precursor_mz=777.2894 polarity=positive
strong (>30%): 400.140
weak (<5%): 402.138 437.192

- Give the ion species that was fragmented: [2M+Na]+
- Neutral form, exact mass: 377.1506
- Molecular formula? C19H24ClN3O3
- Instrument: Bruker timsTOF Pro 2
- CE: 20 eV
- Collision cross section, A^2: 262.2
